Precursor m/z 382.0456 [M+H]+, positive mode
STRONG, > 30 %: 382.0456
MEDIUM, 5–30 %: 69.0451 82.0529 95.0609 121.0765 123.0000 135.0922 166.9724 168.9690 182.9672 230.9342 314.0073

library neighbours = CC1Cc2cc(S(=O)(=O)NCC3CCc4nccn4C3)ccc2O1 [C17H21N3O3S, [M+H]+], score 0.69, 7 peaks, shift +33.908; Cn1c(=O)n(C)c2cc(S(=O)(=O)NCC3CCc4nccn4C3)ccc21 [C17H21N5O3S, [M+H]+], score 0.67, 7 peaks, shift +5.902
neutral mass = 381.0372
formula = C16H16ClN3O2S2
fragments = 314.0073 C13H13ClNO2S2+, 230.9342 C8H4ClO2S2+, 166.9724 C8H4ClS+, 135.0922 C8H11N2+, 121.0765 C7H9N2+, 95.0609 C5H7N2+, 82.0529 C4H6N2+, 69.0451 C3H5N2+
smiles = O=S(=O)(c1csc2ccc(Cl)cc12)N1CCCCC1c1ncc[nH]1
instrument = Bruker timsTOF Pro 2
collision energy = stepped 20/40/60 eV
ccs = 182.8
